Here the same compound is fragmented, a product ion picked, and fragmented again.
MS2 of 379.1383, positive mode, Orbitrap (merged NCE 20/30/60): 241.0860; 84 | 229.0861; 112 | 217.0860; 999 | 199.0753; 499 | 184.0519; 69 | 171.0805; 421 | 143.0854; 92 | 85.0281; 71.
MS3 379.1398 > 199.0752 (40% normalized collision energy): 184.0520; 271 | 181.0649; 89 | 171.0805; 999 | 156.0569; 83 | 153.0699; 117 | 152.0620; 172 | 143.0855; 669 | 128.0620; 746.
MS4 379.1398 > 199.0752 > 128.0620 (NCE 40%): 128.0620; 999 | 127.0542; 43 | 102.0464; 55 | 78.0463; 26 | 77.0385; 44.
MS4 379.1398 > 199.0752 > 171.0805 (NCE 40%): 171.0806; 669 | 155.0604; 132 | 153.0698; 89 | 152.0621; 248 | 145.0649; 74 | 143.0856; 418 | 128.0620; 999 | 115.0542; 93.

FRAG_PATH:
C19H23O8+ -(C6H12O6)-> C13H11O2+ -(C3H3O2)-> C10H8+
C19H23O8+ -(C6H12O6)-> C13H11O2+ -(CO)-> C12H11O+
{"adduct": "[M+H]+", "formula": "C19H22O8", "class": "Organooxygen compounds / Carbohydrates and carbohydrate conjugates", "name": "Ethanone, 1-[1-(beta-D-glucopyranosyloxy)-8-hydroxy-3-methyl-2-naphthalenyl]-", "smiles": "CC(=O)c1c(C)cc2cccc(O)c2c1OC1OC(CO)C(O)C(O)C1O"}
